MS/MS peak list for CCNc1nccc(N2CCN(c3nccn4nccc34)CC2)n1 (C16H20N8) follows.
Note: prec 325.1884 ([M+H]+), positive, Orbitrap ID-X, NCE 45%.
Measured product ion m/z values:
187.0978:100[C10H11N4+] 161.0821:48[C8H9N4+] 165.1135:35[C8H13N4+] 325.1885:9[C16H21N8+] 191.1291:7[C10H15N4+] 137.0821:5[C6H9N4+]
